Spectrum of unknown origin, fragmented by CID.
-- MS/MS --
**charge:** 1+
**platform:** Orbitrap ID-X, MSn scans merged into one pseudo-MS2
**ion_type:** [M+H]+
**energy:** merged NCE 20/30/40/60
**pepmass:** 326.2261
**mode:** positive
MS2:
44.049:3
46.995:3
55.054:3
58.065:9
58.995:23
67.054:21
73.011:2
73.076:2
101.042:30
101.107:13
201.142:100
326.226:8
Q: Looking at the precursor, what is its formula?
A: C17H32N3OS+
Q: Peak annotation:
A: 201.142 C10H21N2S+, 101.107 C5H13N2+, 101.042 C5H9S+, 67.054 C5H7+, 58.995 C2H3S+
Q: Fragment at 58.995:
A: C2H3S+
Q: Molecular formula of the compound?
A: C17H31N3OS
Q: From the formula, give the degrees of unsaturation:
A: 4
Q: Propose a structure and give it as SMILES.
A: O=C(NC1CCCCC1)N1CCCN(C2CCSCC2)CC1
